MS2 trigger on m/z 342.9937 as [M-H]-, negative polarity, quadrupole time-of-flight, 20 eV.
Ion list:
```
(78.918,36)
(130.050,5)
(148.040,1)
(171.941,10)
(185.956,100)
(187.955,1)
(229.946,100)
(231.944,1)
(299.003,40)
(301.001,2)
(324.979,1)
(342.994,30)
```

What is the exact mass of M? 344.0008
Deduce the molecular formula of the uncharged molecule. C12H13BrN2O5
What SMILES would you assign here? O=C(O)C1COCCN1C(=O)Cn1cc(Br)ccc1=O
